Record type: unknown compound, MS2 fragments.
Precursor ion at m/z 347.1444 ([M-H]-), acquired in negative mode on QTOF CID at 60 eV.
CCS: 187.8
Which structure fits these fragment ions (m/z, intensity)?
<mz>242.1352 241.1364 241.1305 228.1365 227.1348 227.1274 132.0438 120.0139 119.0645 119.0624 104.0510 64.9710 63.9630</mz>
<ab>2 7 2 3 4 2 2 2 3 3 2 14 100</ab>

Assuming [M-H]-, subtracting the adduct gives 347.1444 + 1.0073 = 348.1517 Da for the neutral.
The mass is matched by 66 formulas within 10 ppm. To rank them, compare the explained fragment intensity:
C12H25N6O2PS +5.6 ppm, 99%
C10H26ClFN6O2S +1.8 ppm, 98%
C15H25FN2O4S -0.7 ppm, 97%
C9H26FN6O3PS +2.3 ppm, 97%
C18H24N2O3S +2.6 ppm, 97%
Fragment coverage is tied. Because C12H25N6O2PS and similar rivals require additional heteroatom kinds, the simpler C18H24N2O3S is chosen (+2.6 ppm; RDBE 8).
My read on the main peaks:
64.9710 HO2S-, loss of C18H22N2O
63.9630 O2S-, loss of C18H23N2O
Taken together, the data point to N-(4-{[(prop-2-en-1-yl)sulfamoyl]methyl}phenyl)bicyclo[2.2.1]heptane-2-carboxamide (C18H24N2O3S; C=CCNS(=O)(=O)Cc1ccc(NC(=O)C2CC3CCC2C3)cc1).
